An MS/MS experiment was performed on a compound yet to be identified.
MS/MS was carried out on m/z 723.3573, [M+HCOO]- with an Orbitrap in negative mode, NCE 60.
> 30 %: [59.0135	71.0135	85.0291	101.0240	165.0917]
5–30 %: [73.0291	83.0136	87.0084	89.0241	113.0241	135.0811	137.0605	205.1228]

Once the [M+HCOO]- adduct is accounted for, M = 723.3573 - 44.9982 = 678.3591 Da.
Got 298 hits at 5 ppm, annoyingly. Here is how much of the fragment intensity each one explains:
C34H53F3O10 0.0 ppm, 100%
C40H54O7S +0.1 ppm, 100%
C38H48F2N4O5 -0.3 ppm, 100%
C32H50N6O10 +0.4 ppm, 100%
C36H54O12 -3.6 ppm, 100%
Tied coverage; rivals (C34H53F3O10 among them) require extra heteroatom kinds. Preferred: C36H54O12, -3.6 ppm, RDBE 10.
So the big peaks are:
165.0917 C10H13O2-, loss of C27H42O12
101.0240 C4H5O3-, loss of C33H50O11
85.0291 C4H5O2-, loss of C33H50O12
71.0135 C3H3O2-, loss of C34H52O12
59.0135 C2H3O2-, loss of C35H52O12; acetate or sugar cross-ring ion
To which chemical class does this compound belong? Steroidal glycosides
Identity: arvenin III, C36H54O12, structure CC(C)(O)C=CC(=O)C(C)(O)C1C(O)CC2(C)C3CC=C4C(CC(OC5OC(CO)C(O)C(O)C5O)C(=O)C4(C)C)C3(C)C(=O)CC12C.
